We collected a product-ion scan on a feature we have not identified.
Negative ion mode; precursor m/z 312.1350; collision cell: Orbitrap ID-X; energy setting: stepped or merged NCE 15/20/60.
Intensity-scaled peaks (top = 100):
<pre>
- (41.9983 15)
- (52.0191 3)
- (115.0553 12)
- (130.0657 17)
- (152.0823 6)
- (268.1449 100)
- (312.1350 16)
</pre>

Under [M-H]-, neutral M equals 312.1350 + 1.0073 = 313.1423 Da.
Within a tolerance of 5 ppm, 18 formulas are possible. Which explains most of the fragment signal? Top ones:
C17H19N3O3 -1.2 ppm, 100%
C8H21FN7O3P -1.5 ppm, 100%
C11H20N7O2P +2.1 ppm, 100%
C14H20FN3O4 -4.8 ppm, 100%
Result: C17H19N3O3 (-1.2 ppm, RDBE 10). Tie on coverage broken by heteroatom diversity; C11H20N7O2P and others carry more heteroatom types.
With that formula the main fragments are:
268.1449 C16H18N3O-, loss of carbon dioxide (CO2)
152.0823 C7H10N3O-, loss of C10H8O2
130.0657 C9H8N-, loss of C8H10N2O3
115.0553 C9H7-, loss of C8H11N3O3
52.0191 C3H2N-, loss of C14H16N2O3
41.9983 CNO-, loss of C16H18N2O2; cyanate
Structural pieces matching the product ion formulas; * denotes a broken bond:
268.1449 *C1CC(NC(=O)Cc2ccn(CC)n2)c2ccccc21
152.0823 *NC(=O)Cc1ccn(CC)n1
130.0657 *NC1CC(*)c2ccccc21
115.0553 *C1CC(*)c2ccccc21
Structure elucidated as CCn1ccc(CC(=O)NC2CC(C(=O)O)c3ccccc32)n1; its formula is C17H19N3O3.
